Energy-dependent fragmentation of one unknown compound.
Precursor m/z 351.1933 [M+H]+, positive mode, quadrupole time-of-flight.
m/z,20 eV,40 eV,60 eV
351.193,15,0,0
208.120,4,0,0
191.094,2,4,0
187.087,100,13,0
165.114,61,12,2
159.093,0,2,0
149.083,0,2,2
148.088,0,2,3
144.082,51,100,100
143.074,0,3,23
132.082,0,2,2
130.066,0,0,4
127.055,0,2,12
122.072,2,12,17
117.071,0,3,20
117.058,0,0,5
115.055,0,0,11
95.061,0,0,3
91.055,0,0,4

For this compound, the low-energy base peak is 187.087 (C11H11N2O+) and the high-energy base peak is 144.082 (C10H10N+).
Identify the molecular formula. C19H22N6O
Connectivity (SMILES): N(CCc1cc2ccccc2[nH]1)C(=O)N1CCN(c2cnccn2)CC1
Can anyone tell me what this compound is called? N-[2-(1H-indol-2-yl)ethyl]-4-(pyrazin-2-yl)piperazine-1-carboxamide
